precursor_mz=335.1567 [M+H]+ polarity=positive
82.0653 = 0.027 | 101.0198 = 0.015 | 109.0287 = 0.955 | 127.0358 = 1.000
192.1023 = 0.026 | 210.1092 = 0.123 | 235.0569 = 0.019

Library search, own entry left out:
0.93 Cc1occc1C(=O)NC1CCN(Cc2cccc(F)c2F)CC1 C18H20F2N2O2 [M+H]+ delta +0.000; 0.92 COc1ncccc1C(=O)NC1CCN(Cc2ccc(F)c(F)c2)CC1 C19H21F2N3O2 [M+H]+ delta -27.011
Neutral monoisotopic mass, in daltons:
334.1493
Predicted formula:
C18H20F2N2O2
Count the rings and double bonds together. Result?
9
Any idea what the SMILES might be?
Cc1occc1C(=O)NC1CCN(Cc2ccc(F)c(F)c2)CC1
Which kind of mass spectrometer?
Bruker timsTOF Pro 2
CE:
40 eV
CCS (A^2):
175.8
